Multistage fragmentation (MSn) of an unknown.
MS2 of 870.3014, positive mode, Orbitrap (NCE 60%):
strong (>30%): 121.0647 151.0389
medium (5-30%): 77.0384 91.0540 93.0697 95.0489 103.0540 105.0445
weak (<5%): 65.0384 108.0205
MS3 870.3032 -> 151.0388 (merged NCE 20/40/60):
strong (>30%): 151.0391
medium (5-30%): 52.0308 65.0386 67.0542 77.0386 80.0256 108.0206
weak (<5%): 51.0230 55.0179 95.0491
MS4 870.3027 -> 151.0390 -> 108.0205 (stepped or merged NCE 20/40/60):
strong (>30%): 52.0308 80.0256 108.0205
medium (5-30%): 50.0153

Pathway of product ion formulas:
C39H52NO21+ -(C31H45NO18)-> C8H7O3+ -(C2H3O)-> C6H4O2+
1. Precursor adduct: [M+NH4]+
2. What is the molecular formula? C39H48O21
3. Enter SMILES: C1(OC2OC=C(C(=O)OC)C(CC(=O)OCCc3ccc(O)cc3)C2=CCOC(=O)c2ccc(OC3OC(CO)C(O)C(O)C3O)c(OC)c2)OC(CO)C(O)C(O)C1O
